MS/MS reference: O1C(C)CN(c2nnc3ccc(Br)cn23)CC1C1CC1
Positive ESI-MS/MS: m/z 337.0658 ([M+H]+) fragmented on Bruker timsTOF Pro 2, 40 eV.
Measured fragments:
above 30% of base peak: 92.037, 146.059, 147.067 [C7H7N4+], 170.955
5-30%: 119.048, 134.059, 143.945, 173.082 [C9H9N4+], 187.098 [C10H11N4+], 243.125 [C13H15N4O+], 253.009 [C9H10BrN4+], 337.066 [C14H18BrN4O+]
below 5%: 159.068 [C8H7N4+], 171.067 [C9H7N4+], 185.083 [C10H9N4+], 199.098 [C11H11N4+], 224.977 [C7H6BrN4+]
Ion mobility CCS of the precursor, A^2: 172.6
